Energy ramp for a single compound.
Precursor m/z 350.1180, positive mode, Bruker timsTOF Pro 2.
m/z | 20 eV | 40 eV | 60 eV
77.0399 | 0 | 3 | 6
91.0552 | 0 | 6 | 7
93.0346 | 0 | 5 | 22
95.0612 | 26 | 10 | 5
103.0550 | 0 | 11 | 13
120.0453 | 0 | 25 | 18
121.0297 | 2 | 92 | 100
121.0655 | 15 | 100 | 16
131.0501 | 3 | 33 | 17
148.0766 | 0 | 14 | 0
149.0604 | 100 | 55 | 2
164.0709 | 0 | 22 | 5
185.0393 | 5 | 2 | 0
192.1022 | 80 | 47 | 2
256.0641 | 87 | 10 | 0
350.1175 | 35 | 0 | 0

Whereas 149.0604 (C9H9O2+) is the most intense fragment under gentle conditions, 121.0297 (C7H5O2+) prevails under harsh ones.
Adduct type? [M+H]+
So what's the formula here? C16H19N3O4S
Annotation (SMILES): CCOc1ccccc1C(=O)NCCS(=O)(=O)Nc1ccccn1
Record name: 2-ethoxy-N-{2-[(pyridin-2-yl)sulfamoyl]ethyl}benzamide
